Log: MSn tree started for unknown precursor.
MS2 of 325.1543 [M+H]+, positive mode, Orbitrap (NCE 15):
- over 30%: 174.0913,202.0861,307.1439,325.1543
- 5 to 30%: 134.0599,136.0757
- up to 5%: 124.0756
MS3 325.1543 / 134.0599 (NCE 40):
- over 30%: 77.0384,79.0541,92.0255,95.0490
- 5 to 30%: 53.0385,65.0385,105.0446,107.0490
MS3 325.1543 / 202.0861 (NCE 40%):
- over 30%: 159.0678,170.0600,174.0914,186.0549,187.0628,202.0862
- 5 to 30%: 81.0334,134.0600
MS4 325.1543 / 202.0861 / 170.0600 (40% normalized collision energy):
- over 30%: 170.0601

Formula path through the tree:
C19H21N2O3+, minus C11H13NO2 gives C8H8NO+
C19H21N2O3+, minus C7H9NO gives C12H12NO2+, minus CH4O gives C11H8NO+
Empirical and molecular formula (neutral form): C19H20N2O3
Structure, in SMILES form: c1(OC)ccccc1NC1C=CC(=O)C1Nc1ccccc1OC
What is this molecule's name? 4,5-bis(2-methoxyanilino)-2-cyclopenten-1-one
